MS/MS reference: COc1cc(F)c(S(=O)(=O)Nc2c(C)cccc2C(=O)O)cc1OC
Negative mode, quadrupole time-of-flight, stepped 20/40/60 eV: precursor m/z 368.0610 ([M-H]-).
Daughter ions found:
data:
  368.0616: 100  # C16H15FNO6S-
  210.0562: 58
  324.0723: 56  # C15H15FNO4S-
  182.0618: 55
  230.0626: 25
  245.0864: 19
  289.0427: 10
  140.0279: 9  # C7H5FO2-
  155.0511: 8  # C8H8FO2-
  274.0184: 7
  224.0721: 6
  125.0047: 6
  309.0481: 5  # C14H12FNO4S-
  181.0534: 5
  288.0348: 5
  154.0663: 5
CCS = 170.8
